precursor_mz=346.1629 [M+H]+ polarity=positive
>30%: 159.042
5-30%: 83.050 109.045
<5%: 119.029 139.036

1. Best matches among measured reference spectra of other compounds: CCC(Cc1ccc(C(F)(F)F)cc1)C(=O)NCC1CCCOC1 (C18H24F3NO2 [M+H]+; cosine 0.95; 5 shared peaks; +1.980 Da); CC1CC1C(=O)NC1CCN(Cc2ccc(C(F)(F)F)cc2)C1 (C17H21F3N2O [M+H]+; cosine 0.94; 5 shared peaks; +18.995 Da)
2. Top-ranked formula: C17H22F3NO3
3. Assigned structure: CCC(Cc1ccc(C(F)(F)F)cc1)C(=O)NCC1(O)CCOC1
4. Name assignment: N-[(3-hydroxyoxolan-3-yl)methyl]-2-{[4-(trifluoromethyl)phenyl]methyl}butanamide
5. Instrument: Bruker timsTOF Pro 2
6. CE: 60 eV
7. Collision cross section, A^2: 175.5
